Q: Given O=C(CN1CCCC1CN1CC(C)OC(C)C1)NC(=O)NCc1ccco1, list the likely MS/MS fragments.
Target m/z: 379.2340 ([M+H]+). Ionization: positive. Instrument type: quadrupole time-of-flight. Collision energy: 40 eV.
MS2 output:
167.082[100.0] C8H11N2O2+
139.087[52.2] C7H11N2O+
96.081[41.0] C6H10N+
141.103[30.9] C7H13N2O+
113.035[28.8] C4H5N2O2+
282.182[27.7] C14H24N3O3+
98.097[8.8] C6H12N+
85.040[5.4] C3H5N2O+
81.034[5.1] C5H5O+
124.076[4.6] C7H10NO+
128.108[3.8] C7H14NO+
84.081[3.1] C5H10N+
211.180[2.2] C12H23N2O+
142.087[2.0]
